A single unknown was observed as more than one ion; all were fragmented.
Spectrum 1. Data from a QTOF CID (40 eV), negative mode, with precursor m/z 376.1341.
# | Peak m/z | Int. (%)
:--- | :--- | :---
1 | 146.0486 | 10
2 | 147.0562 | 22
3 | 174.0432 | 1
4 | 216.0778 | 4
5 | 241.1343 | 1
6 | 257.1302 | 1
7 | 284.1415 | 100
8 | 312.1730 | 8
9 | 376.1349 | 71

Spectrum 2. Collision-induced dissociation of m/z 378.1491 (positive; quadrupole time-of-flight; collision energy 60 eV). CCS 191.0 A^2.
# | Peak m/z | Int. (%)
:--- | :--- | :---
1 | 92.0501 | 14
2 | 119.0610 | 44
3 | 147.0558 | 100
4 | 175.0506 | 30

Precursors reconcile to 377.1414 from 376.1341 as [M-H]-, 377.1418 from 378.1491 as [M+H]+.
Formula: C18H23N3O4S
Fragments: from the [M+H]+ precursor, 175.0506 C9H7N2O2+, 147.0558 C8H7N2O+, 119.0610 C7H7N2+
Smiles: C1CCC2(CC1)CN(C(=O)c1ccc3[nH]c(=O)n(C)c3c1)CCS2(=O)=O
